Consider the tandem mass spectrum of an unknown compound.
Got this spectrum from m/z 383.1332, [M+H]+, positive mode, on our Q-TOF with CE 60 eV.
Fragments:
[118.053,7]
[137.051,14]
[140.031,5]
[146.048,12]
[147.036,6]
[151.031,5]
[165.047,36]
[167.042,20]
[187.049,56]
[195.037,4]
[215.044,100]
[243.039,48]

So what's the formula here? C17H17F3N4O3
Structure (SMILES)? O=C(c1ccc2c(c1)[nH]c(=O)n2CC(F)(F)F)N1CCN2C(=O)CCC2C1
